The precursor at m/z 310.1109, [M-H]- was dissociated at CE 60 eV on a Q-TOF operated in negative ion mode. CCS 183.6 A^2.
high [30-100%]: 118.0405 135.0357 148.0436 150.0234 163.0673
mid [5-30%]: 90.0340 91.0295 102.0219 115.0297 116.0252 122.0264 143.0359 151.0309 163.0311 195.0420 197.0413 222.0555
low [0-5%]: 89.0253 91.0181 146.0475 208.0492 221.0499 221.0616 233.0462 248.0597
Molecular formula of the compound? C16H14FN5O. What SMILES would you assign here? c1(C(=O)Nc2c(F)cccc2NC2CC2)cnn2ncccc12.
